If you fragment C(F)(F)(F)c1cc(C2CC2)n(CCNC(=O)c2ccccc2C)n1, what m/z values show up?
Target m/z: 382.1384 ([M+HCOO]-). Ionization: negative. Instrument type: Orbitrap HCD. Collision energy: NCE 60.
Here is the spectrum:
- High (>30%): 44.9976, 175.0478
- Mid (5-30%): 107.0296
- Low (<5%): 127.0357, 61.9877, 155.0419
